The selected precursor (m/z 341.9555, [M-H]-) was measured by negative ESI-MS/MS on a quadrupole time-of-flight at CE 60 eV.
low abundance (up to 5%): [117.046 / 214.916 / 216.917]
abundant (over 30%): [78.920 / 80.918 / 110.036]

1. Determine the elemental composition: C11H10BrN3O3S
2. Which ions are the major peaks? 110.036 C4H4N3O-, 78.920 Br-
3. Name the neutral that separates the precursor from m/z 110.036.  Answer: C7H5BrO2S
4. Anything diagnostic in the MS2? 78.920 = bromide
5. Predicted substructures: sulfonamide; benzene ring; aryl bromide
6. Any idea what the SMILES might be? c1cc(Br)cc(S(=O)(=O)Nc2ccc(O)nn2)c1C
